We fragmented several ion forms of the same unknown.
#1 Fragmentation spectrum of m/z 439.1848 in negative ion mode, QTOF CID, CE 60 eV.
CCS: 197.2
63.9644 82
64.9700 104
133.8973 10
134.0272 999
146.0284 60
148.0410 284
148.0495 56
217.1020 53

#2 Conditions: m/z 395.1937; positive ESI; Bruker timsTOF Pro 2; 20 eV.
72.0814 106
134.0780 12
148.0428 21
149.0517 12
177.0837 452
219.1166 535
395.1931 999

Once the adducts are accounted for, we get 394.1866 from 439.1848 as [M+HCOO]-, 394.1864 from 395.1937 as [M+H]+.
Which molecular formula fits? C16H28F2N4O3S. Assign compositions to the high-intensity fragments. from the [M+H]+ precursor, 219.1166 C9H19N2O2S+; 177.0837 C7H11F2N2O+; 72.0814 C4H10N+. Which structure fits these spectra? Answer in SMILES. C1CC(NC(=O)N2CCC(S(=O)(=O)N3CCCC3)CC2)CN1CC(F)F.
